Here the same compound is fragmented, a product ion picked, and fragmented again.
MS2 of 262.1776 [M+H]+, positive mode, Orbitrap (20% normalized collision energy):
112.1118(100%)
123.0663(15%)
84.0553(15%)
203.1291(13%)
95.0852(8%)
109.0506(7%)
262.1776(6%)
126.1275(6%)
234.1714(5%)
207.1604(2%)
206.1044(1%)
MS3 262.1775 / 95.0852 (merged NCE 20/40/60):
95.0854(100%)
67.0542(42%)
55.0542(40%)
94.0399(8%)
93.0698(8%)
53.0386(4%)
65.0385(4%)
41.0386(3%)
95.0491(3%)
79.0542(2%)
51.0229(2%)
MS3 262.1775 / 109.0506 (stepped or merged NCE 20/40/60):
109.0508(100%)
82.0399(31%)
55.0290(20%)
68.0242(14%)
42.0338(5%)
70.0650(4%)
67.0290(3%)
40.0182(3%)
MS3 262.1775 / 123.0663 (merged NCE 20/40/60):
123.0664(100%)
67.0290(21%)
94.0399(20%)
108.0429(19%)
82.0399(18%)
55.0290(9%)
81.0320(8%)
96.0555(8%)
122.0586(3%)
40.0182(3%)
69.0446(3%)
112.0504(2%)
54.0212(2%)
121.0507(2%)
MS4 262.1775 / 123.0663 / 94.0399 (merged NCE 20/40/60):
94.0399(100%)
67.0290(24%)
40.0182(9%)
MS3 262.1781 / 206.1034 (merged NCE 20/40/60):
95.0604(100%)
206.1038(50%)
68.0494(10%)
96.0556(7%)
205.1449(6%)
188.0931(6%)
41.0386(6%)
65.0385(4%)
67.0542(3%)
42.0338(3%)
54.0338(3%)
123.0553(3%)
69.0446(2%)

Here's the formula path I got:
C12H20N7+, minus C5H9N7 gives C7H11+
{"formula": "C12H19N7", "smiles": "CNC1(CNc2nccn3nnnc23)CCCCC1"}
